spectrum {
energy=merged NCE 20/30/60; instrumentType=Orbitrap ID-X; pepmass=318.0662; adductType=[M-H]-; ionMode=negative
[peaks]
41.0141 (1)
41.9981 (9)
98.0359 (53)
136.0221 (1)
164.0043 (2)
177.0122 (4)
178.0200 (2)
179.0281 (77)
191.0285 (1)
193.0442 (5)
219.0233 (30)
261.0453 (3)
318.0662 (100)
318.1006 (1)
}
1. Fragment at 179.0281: C8H7N2OS-
2. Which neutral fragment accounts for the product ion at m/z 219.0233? C3H5N3O
3. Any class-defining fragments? 41.9981 = cyanate
4. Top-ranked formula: C13H13N5O3S
5. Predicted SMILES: Cc1noc(NC(=O)Cn2cnc3sc(C)c(C)c3c2=O)n1
6. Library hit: 2-{5,6-dimethyl-4-oxo-3H,4H-thieno[2,3-d]pyrimidin-3-yl}-N-(3-methyl-1,2,4-oxadiazol-5-yl)acetamide
